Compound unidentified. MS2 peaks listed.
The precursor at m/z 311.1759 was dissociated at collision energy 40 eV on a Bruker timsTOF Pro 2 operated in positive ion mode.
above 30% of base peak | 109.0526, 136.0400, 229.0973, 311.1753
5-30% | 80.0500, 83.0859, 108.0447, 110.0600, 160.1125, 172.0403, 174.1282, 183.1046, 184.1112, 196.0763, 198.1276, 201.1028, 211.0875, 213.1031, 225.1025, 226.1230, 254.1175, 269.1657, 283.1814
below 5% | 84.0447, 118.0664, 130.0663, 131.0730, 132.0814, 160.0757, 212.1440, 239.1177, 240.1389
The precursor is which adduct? [M+H]+. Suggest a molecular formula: C19H22N2O2. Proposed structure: Cn1ccc(C(=O)N2CCCC(C)(C)c3ccccc32)cc1=O.
